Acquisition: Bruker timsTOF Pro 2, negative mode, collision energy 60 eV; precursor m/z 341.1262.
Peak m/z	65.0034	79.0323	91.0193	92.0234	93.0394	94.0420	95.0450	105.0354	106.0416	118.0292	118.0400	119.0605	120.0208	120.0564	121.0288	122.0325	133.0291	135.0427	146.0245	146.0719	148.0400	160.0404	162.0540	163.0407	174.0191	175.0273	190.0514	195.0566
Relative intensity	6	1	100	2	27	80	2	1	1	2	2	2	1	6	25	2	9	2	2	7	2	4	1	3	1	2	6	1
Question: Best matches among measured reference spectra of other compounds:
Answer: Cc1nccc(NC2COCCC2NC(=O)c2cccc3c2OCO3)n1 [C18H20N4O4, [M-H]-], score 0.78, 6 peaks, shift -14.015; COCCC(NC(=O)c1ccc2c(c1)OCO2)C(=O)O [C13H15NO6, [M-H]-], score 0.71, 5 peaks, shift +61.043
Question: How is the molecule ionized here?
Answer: [M-H]-
Question: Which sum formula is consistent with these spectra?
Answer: C17H18N4O4
Question: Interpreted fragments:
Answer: 146.0719 C8H8N3-; 133.0291 C8H5O2-; 121.0288 C7H5O2-; 94.0420 C4H4N3-; 91.0193 C6H3O-
Question: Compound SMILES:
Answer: O=C(NC1CCOCC1Nc1ccncn1)c1ccc2c(c1)OCO2
Question: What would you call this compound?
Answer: N-[(3S,4S)-3-[(pyrimidin-4-yl)amino]oxan-4-yl]-1,3-dioxaindane-5-carboxamide
